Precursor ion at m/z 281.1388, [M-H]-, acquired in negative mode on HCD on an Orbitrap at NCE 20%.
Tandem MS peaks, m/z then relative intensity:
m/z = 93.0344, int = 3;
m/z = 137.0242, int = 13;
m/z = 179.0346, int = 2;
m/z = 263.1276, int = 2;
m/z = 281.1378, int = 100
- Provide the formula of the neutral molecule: C15H22O5
- Which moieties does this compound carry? carboxylic acid; phenol; alcohol; benzene ring
- What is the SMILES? CC(C)(O)CCCC(C)(O)c1ccc(C(=O)O)cc1O
- Putative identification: Hydroxysydonic acid
- Which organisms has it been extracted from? Aspergillus sydowii
